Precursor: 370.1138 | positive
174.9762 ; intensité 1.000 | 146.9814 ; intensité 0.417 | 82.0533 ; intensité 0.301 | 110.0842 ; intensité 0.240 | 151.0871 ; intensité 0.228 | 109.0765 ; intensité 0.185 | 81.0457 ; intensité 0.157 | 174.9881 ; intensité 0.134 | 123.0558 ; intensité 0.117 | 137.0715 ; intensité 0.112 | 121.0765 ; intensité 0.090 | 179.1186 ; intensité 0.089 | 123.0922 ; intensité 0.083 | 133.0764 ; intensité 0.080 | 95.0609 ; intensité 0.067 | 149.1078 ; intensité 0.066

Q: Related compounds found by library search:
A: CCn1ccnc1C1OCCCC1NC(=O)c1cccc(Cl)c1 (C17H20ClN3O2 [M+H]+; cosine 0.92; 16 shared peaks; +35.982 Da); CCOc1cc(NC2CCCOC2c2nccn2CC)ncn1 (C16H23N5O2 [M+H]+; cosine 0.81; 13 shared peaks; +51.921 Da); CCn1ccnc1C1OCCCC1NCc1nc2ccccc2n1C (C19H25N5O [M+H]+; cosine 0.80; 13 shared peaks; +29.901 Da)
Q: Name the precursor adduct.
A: [M+H]+
Q: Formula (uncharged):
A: C17H18ClF2N3O2
Q: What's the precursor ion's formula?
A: C17H19ClF2N3O2+
Q: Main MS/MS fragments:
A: 174.9762 C7H2ClF2O+, 151.0871 C8H11N2O+, 146.9814 C6H2ClF2+, 110.0842 C6H10N2+, 82.0533 C4H6N2+
Q: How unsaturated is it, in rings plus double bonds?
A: 9
Q: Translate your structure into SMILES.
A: CCn1ccnc1C1OCCCC1NC(=O)c1cc(F)c(F)cc1Cl
Q: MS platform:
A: Bruker timsTOF Pro 2
Q: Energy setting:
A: 60 eV
Q: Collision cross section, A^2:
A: 180.6
